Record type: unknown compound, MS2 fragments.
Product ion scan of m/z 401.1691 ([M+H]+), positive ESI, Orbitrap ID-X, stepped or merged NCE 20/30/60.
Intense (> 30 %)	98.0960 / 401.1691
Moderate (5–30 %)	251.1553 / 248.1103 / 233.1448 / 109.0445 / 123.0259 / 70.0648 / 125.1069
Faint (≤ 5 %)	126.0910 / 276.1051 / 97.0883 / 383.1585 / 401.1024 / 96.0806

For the [M+H]+ case the neutral comes to 401.1691 - 1.0073 = 400.1618 Da.
Formula: C22H25FN2O2S, -0.6 ppm, RDBE 11 (one of 63 candidates at 5 ppm).
Going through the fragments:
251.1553 C14H20FN2O+, loss of C8H6OS
248.1103 C14H18NOS+, loss of C8H8FNO
233.1448 C14H18FN2+, loss of C8H8O2S
109.0445 C7H6F+, loss of C15H20N2O2S; fluorobenzyl
98.0960 C6H12N+, loss of C16H14FNO2S
The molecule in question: N-[(3-FLUOROPHENYL)METHYL]-3-METHYL-1-[2-(PHENYLSULFANYL)ACETYL]PIPERIDINE-3-CARBOXAMIDE (C22H25FN2O2S), SMILES CC1(C(=O)NCc2cccc(F)c2)CCCN(C(=O)CSc2ccccc2)C1.
